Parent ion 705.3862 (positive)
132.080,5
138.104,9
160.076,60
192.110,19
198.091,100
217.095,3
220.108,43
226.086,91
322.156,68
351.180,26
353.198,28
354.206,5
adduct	[2M+H]+
neutral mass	352.1899
formula	C20H24N4O2
precursor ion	C40H49N8O4+
smiles	Cc1c(C2C(C(=O)N3CCCc4ccccc43)CC(=O)N2C)cnn1C
instrument	Bruker timsTOF Pro 2
collision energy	60 eV
ccs	273.8
